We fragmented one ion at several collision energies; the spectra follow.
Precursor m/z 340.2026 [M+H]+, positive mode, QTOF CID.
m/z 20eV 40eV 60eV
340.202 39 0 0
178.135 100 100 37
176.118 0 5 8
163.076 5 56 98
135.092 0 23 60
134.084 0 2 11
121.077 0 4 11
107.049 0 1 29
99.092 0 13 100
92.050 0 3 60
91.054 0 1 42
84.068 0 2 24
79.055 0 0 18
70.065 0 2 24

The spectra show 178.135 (C10H16N3+) as the strongest signal at low energy, with 99.092 (C5H11N2+) taking its place at high energy.
Assign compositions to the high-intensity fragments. 178.135 C10H16N3+, 163.076 C10H11O2+, 135.092 C8H11N2+, 134.084 C8H10N2+, 121.077 C7H9N2+, 99.092 C5H11N2+, 92.050 C6H6N+, 91.054 C7H7+. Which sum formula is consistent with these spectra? C20H25N3O2. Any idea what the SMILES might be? CC(C)c1ccc(O)c(C(=O)N2CCN(Cc3ccccn3)CC2)c1. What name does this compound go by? 4-(propan-2-yl)-2-{4-[(pyridin-2-yl)methyl]piperazine-1-carbonyl}phenol.
